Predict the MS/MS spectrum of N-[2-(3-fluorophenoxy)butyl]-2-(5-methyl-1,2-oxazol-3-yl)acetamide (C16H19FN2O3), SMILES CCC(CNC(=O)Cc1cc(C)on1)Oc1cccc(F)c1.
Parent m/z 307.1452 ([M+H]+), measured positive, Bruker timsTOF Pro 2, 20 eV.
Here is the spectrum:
72.081 (7) 96.045 (4) 123.056 (2) 124.040 (52) 141.067 (67) 153.067 (16) 177.103 (5) 195.113 (100) 289.135 (2) 307.147 (8)
CCS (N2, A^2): 172.7
